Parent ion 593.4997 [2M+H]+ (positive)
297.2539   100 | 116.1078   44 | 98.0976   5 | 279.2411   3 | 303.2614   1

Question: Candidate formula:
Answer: C17H32N2O2
Question: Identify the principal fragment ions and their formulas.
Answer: 297.2539 C17H33N2O2+, 116.1078 C6H14NO+, 98.0976 C6H12N+
Question: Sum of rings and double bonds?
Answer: 3
Question: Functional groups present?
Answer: alcohol, urea
Question: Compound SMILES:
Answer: N(C)(CC1CC(O)C1)C(=O)NCC1(CC(C)C)CCCC1
Question: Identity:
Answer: 3-[(3-hydroxycyclobutyl)methyl]-3-methyl-1-{[1-(2-methylpropyl)cyclopentyl]methyl}urea
Question: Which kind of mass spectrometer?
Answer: Bruker timsTOF Pro 2
Question: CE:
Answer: stepped 20/40/60 eV
Question: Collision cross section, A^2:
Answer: 250.4
